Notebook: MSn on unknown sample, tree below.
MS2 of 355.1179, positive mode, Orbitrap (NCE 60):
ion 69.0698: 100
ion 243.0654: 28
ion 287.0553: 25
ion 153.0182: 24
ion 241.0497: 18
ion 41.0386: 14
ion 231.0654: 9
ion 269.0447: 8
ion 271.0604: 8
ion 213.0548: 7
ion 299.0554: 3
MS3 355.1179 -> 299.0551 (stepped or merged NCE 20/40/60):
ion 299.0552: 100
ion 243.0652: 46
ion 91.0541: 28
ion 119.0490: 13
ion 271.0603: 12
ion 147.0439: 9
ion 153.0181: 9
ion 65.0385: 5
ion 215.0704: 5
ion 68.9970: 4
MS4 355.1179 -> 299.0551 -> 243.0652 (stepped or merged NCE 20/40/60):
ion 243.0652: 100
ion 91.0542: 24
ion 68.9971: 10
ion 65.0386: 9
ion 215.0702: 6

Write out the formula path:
C20H19O6+ -(C4H8)-> C16H11O6+ -(C2O2)-> C14H11O4+
adduct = [M+H]+
formula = C20H18O6
class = Phenylpropanoids and polyketides / Isoflavonoids
name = Glycyrrhisoflavone
smiles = Oc1cc(-c2coc3cc(O)cc(O)c3c2=O)cc(CC=C(C)C)c1O
main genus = Glycyrrhiza
